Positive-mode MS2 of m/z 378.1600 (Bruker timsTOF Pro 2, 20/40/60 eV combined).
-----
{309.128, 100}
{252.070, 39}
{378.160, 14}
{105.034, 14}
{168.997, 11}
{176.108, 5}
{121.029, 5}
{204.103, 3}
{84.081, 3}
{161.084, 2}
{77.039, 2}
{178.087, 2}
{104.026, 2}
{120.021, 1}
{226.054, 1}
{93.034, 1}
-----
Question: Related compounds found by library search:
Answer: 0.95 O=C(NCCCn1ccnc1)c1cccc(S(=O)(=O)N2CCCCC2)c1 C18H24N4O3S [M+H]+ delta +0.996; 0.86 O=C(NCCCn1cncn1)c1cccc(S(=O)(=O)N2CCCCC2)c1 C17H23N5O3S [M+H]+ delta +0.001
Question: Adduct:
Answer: [M+H]+
Question: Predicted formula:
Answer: C17H23N5O3S
Question: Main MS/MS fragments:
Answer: 309.128 C15H21N2O3S+; 252.070 C12H14NO3S+; 168.997 C7H5O3S+; 105.034 C7H5O+
Question: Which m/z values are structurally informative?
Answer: 105.034 = benzoyl; 84.081 = tetrahydropyridinium (piperidine type); 77.039 = phenyl
Question: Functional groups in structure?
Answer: amide; sulfonamide; benzene ring; piperidine
Question: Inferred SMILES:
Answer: O=C(NCCCn1ccnn1)c1cccc(S(=O)(=O)N2CCCCC2)c1
Question: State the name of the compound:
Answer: 3-(piperidine-1-sulfonyl)-N-[3-(1H-1,2,3-triazol-1-yl)propyl]benzamide
